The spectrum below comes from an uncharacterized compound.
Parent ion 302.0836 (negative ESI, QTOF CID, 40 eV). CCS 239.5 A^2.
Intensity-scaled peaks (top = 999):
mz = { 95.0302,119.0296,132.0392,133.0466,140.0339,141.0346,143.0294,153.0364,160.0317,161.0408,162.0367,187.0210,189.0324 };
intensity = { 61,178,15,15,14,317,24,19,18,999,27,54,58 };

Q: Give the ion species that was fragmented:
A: [M-H]-
Q: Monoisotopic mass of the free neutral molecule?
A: 303.0907
Q: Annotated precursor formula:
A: C16H13FNO4-
Q: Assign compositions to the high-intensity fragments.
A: 187.0210 C11H4FO2-; 161.0408 C10H6FO-; 141.0346 C10H5O-; 95.0302 C6H4F-
Q: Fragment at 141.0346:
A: C10H5O-
Q: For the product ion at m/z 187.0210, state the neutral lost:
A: C5H9NO2
Q: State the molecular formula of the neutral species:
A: C16H14FNO4
Q: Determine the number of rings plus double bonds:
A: 10
Q: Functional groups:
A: carboxylic acid; amide; benzene ring; furan; aryl fluoride
Q: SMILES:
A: c1cc(-c2ccc(C(=O)NC(C(=O)O)C3CC3)o2)ccc1F
